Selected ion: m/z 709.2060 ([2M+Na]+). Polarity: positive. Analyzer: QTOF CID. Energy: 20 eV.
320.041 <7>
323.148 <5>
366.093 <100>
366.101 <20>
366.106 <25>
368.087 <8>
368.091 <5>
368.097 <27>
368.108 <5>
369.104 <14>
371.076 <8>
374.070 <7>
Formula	C18H18ClN3O2
Precursor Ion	C36H36Cl2N6NaO4+
